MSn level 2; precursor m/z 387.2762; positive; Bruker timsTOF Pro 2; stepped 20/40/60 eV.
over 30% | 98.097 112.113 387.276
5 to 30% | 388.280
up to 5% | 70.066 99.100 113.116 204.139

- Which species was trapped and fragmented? [M+H]+
- What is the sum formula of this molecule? C22H34N4O2
- Annotated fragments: 112.113 C7H14N+; 98.097 C6H12N+; 70.066 C4H8N+
- Which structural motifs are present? amide, tertiary amine, benzene ring, piperidine
- Putative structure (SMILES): Cc1ccc(NC(=O)CN2CCC(C)CC2)cc1NC(=O)CN1CCCCC1
- Any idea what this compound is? N-{4-methyl-3-[2-(piperidin-1-yl)acetamido]phenyl}-2-(4-methylpiperidin-1-yl)acetamide
